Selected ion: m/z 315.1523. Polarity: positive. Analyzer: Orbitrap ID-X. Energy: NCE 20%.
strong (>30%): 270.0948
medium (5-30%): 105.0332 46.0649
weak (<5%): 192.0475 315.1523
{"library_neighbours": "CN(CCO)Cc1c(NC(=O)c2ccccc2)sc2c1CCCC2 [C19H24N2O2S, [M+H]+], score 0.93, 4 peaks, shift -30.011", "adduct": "[M+H]+", "candidate_formulas": "C18H22N2OS (-0.8 ppm), C12H21F3N2O4 (-1.0 ppm), C14H25ClF2O3 (-3.2 ppm), C20H23ClO (+4.1 ppm); 18 CHNOPSFCl formulas within 5 ppm", "formula": "C18H22N2OS", "fragments": "270.0948 C16H16NOS+, 105.0332 C7H5O+, 46.0649 C2H8N+", "groups": "amide, tertiary amine, benzene ring, thiophene", "smiles": "CN(C)Cc1sc2c(c1NC(=O)c1ccccc1)CCCC2"}
